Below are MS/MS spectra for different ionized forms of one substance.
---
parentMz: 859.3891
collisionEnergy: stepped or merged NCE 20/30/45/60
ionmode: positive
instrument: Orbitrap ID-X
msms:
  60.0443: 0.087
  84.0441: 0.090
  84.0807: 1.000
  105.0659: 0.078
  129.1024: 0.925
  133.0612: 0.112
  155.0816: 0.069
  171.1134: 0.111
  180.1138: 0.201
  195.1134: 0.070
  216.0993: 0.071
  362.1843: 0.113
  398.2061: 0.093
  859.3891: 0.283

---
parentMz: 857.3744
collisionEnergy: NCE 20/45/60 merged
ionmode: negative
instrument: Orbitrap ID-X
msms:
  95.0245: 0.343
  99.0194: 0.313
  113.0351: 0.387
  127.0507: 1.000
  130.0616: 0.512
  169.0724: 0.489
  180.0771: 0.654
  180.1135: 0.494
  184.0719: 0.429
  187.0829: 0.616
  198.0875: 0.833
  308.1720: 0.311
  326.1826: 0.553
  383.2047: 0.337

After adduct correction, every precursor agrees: 858.3818 from 859.3891 as [M+H]+; 858.3817 from 857.3744 as [M-H]-.
Formula:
C33H54N12O15
What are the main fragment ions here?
from the [M+H]+ precursor, 180.1138 C9H14N3O+; 171.1134 C8H15N2O2+; 133.0612 C4H9N2O3+; 129.1024 C6H13N2O+; 84.0807 C5H10N+
Compound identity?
Nonathymulin
SMILES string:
CC(NC(=O)C1CCC(=O)N1)C(=O)NC(CCCCN)C(=O)NC(CO)C(=O)NC(CCC(N)=O)C(=O)NCC(=O)NCC(=O)NC(CO)C(=O)NC(CC(N)=O)C(=O)O
